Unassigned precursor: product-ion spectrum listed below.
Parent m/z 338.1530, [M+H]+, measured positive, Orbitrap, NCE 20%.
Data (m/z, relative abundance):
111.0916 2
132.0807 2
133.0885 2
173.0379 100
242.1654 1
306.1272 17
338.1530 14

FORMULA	C16H23N3O3S
SMILES	COC(CNS(=O)(=O)c1c(C)nn(C)c1C)c1ccccc1C
